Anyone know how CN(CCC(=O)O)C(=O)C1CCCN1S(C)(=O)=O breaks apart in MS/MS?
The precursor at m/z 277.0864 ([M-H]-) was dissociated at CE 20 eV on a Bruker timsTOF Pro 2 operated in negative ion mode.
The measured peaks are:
[
78.9849	92 CH3O2S-
125.0727	13 C6H9N2O-
127.0869	25 C6H11N2O-
197.0890	35
199.1090	23 C9H15N2O3-
205.0671	23 C7H13N2O3S-
277.0873	100 C10H17N2O5S-
]
